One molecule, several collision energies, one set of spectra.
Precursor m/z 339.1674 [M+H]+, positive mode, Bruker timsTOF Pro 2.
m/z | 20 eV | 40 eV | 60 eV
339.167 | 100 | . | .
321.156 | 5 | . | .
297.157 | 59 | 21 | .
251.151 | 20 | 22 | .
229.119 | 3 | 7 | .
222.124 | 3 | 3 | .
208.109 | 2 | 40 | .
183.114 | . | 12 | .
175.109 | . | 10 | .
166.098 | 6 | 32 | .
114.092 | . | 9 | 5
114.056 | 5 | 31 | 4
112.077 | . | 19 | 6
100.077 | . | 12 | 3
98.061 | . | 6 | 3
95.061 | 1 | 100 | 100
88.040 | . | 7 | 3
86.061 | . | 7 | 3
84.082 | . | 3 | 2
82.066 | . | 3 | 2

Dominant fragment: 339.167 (C15H23N4O5+) at low energy, 95.061 (C5H7N2+) at high energy.
Q: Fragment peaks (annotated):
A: 297.157 C13H21N4O4+, 251.151 C12H19N4O2+, 208.109 C10H14N3O2+, 183.114 C9H15N2O2+, 166.098 C8H12N3O+, 114.056 C5H8NO2+, 112.077 C6H10NO+, 100.077 C5H10NO+
Q: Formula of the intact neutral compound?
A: C15H22N4O5
Q: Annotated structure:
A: CC(=O)N(CC(=O)O)CC1CN(C(=O)C(C)n2cccn2)CCO1
